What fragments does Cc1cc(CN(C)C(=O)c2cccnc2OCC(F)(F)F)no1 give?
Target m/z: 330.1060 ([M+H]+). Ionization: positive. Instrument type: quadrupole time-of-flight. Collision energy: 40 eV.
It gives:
mass	intensity
204.0273	100
176.0324	19
96.0248	10
184.0209	6
124.0197	5
128.0312	2
